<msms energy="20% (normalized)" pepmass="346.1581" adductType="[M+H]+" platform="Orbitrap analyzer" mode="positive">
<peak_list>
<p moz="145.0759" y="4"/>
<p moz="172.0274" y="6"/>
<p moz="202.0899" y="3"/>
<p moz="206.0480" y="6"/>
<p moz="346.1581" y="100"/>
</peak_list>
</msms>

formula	C18H23N3O2S
groups	sulfonamide, benzene ring, pyrrolidine, imidazole
smiles	O=S(=O)(CCC1CC1)N1CCCC1c1ncc(-c2ccccc2)[nH]1
